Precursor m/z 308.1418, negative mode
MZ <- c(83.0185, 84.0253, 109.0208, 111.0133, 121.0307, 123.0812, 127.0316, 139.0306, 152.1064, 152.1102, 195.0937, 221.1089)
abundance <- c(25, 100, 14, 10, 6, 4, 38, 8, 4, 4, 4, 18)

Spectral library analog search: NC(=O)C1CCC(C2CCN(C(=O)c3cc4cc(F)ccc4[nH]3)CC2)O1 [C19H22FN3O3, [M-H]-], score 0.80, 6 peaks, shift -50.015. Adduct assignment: [M-H]-. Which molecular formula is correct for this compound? C15H20FN3O3. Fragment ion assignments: 195.0937 C10H12FN2O-, 152.1064 C9H14NO-, 127.0316 C5H4FN2O-, 123.0812 C8H11O-, 111.0133 C5H2FNO-, 109.0208 C5H2FN2-, 84.0253 C4H3FN-, 83.0185 C4H2FN-. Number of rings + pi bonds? 7. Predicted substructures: amide, piperidine, aryl fluoride. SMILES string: NC(=O)C1CCC(C2CCN(C(=O)c3cc(F)c[nH]3)CC2)O1. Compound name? (2R,5S)-5-[1-(4-fluoro-1H-pyrrole-2-carbonyl)piperidin-4-yl]oxolane-2-carboxamide. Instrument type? Bruker timsTOF Pro 2. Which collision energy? 60 eV. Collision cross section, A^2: 175.1.
